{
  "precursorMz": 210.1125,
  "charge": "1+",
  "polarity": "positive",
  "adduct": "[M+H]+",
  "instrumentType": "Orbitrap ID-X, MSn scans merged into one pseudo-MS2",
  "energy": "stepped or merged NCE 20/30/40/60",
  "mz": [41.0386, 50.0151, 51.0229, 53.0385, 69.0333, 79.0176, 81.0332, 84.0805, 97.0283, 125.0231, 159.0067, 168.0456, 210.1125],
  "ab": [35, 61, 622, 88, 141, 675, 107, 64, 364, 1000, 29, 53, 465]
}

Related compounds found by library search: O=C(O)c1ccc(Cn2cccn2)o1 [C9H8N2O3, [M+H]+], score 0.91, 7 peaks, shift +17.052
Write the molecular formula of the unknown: C11H15NO3
Which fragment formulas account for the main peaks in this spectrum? 125.0231 C6H5O3+; 97.0283 C5H5O2+; 84.0805 C5H10N+; 81.0332 C5H5O+; 79.0176 C5H3O+; 69.0333 C4H5O+; 53.0385 C4H5+; 51.0229 C4H3+
What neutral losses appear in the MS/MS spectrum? C5H11N (piperidine) to 125.0231
Which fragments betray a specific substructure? 84.0805 = tetrahydropyridinium (piperidine type)
Give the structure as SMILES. O=C(O)c1ccc(CN2CCCCC2)o1
